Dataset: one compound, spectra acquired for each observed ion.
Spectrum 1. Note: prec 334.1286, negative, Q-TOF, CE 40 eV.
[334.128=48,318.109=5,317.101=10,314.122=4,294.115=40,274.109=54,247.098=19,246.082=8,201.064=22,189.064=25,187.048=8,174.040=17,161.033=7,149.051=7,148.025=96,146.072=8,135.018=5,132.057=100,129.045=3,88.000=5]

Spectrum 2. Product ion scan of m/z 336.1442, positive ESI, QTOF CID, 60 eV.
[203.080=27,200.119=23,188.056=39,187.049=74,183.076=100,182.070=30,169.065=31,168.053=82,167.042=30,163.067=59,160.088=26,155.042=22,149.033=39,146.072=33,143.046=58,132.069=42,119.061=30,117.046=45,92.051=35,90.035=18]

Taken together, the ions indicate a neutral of 335.1359 from 334.1286 as [M-H]-, 335.1369 from 336.1442 as [M+H]+.
FORMULA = C16H16F3N5
FRAGMENTS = from the [M+H]+ precursor, 187.049 C8H6F3N2+, 183.076 C9H9F2N2+, 163.067 C9H8FN2+, 149.033 C5H4F3N2+, 117.046 C7H5N2+
SMILES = n1c(C)ccc(C#N)c1N1CCCC(c2ncc(C(F)(F)F)[nH]2)C1
